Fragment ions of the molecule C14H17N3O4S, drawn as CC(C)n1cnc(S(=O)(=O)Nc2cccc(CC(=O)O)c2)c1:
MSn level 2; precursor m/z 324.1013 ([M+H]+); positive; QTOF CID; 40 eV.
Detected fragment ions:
strong (>30%): 106.0660 [C7H8N+] 151.0636 [C8H9NO2+]
medium (5-30%): 130.9919 [C3H3N2O2S+] 145.0770 149.0021 172.0875 173.0388 214.1347 236.0489 [C10H10N3O2S+]
weak (<5%): 109.0767 [C6H9N2+] 111.0925 [C6H11N2+] 191.0492
Collision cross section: 169.3
